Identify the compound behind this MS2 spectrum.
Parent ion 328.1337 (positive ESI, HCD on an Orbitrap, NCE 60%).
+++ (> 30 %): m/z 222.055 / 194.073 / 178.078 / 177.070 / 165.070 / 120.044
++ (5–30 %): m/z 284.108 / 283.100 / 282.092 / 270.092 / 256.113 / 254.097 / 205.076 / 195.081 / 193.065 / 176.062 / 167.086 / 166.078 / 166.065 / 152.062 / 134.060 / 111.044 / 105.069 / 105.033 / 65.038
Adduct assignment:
[M+H-H2O]+
What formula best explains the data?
C22H19NO3
Structural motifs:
amide; ketone; benzene ring
Putative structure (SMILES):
CCOc1ccccc1NC(=O)c1ccccc1C(=O)c1ccccc1
Which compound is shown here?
2-benzoyl-N-(2-ethoxyphenyl)benzamide
